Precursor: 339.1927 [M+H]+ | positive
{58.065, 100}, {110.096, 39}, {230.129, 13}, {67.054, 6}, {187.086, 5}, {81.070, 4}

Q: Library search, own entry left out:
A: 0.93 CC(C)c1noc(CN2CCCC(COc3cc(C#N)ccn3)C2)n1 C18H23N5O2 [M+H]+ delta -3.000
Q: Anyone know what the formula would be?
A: C18H22N6O
Q: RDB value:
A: 11
Q: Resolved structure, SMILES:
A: N#Cc1ccnc(OCC2CCCN(Cc3nnc4n3CCC4)C2)c1
Q: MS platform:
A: Orbitrap ID-X
Q: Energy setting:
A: NCE 60
